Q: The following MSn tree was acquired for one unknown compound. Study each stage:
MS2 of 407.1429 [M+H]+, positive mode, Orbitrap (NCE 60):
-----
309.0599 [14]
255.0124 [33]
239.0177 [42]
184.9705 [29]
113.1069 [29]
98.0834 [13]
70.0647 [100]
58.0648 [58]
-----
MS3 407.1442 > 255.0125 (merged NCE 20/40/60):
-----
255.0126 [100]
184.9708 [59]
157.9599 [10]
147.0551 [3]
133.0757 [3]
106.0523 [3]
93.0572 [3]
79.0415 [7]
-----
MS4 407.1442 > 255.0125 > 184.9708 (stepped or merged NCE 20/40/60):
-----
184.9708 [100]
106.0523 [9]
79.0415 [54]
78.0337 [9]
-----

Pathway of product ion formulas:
C19H28BrN4O+ -(C9H16N2)-> C10H12BrN2O+ -(C4H6O)-> C6H6BrN2+
- Which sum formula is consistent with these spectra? C19H27BrN4O
- Propose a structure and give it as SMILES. c1nccc(N2CCC(OCC#CCN3CCN(C)CC3)CC2)c1Br
